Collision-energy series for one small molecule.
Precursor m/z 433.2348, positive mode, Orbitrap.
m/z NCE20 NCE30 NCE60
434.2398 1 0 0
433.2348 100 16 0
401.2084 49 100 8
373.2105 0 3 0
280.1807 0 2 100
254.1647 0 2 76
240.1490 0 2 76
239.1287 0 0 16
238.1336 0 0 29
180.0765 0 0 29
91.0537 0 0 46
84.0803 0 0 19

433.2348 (C24H29N6O2+) dominates at low energy and 280.1807 (C18H22N3+) at high energy.
adduct: [M+H]+
fragments: 401.2084 C23H25N6O+; 280.1807 C18H22N3+; 254.1647 C16H20N3+; 240.1490 C15H18N3+; 238.1336 C15H16N3+; 180.0765 C8H10N3O2+; 91.0537 C7H7+; 84.0803 C5H10N+
formula: C24H28N6O2
smiles: COC(=O)c1cnc(N2CCN(c3nnc(Cc4ccccc4)c(C)c3C)CC2C)cn1
